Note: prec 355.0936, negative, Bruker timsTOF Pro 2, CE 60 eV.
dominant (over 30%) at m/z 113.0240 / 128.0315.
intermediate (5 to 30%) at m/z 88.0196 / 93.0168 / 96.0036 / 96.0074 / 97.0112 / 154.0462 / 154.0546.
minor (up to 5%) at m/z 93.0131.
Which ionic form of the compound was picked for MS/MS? [M+HCOO]-. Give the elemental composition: C15H16F2N2OS. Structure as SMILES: CC(Nc1ccc(F)c(F)c1)C(=O)NCCc1cccs1.
